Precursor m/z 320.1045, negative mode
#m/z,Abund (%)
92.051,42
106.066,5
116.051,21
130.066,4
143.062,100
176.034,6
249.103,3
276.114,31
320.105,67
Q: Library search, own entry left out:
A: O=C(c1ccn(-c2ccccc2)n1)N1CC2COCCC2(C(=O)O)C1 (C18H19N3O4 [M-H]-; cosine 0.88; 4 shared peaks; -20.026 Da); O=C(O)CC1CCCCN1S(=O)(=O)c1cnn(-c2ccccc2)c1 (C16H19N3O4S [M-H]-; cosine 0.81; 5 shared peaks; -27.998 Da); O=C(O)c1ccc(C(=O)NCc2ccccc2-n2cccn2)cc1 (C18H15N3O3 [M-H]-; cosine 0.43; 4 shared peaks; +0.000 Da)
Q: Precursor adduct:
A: [M-H]-
Q: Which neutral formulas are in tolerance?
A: C11H21ClN5O2P (-1.1 ppm), C18H15N3O3 (+1.4 ppm), C10H22ClF2N3O2S (+8.9 ppm), C9H18F3N3O6 (-9.3 ppm); 52 CHNOPSFCl formulas within 10 ppm
Q: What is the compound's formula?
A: C18H15N3O3
Q: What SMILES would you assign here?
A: Cc1ccc(C(=O)O)cc1NC(=O)c1cnn(-c2ccccc2)c1
Q: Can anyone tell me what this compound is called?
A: 4-methyl-3-(1-phenyl-1H-pyrazole-4-amido)benzoic acid
Q: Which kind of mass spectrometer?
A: Bruker timsTOF Pro 2
Q: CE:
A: 20/40/60 eV combined
Q: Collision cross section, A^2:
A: 177.0
